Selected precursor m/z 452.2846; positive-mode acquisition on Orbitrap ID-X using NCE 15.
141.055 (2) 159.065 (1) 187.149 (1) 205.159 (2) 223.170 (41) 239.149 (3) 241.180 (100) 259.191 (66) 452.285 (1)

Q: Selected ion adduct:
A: [M+NH4]+
Q: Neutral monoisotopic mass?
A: 434.2516
Q: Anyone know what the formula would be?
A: C21H38O9
Q: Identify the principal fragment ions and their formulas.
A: 259.191 C14H27O4+, 241.180 C14H25O3+, 223.170 C14H23O2+
Q: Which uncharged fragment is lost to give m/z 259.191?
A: C7H15NO5
Q: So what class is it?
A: Fatty Acyls / Fatty acyl glycosides
Q: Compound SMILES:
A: OC1C(O)C(COC)OC(OC(CCCCCC(C)=O)CCCCCC(=O)O)C1O
Q: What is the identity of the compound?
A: 13-oxo-7-[3,4,5-trihydroxy-6-(methoxymethyl)oxan-2-yl]oxytetradecanoic acid
